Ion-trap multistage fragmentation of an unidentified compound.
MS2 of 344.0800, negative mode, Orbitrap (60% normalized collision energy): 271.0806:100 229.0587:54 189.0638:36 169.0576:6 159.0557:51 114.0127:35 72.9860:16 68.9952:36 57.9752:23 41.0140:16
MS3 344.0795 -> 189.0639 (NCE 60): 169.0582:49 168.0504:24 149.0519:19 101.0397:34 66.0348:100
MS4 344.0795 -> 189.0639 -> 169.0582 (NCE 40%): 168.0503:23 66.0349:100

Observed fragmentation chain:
C13H13F3N5OS- -(C5H5N3OS)-> C8H8F3N2- -(FH)-> C8H7F2N2-
Question: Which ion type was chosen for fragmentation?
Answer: [M-H]-
Question: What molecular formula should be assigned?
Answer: C13H14F3N5OS
Question: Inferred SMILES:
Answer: Cc1nnc(NC(=O)Cn2nc(C(F)(F)F)c3c2CCCC3)s1
Question: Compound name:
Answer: N-(5-methyl-1,3,4-thiadiazol-2-yl)-2-[3-(trifluoromethyl)-4,5,6,7-tetrahydro-1H-indazol-1-yl]acetamide
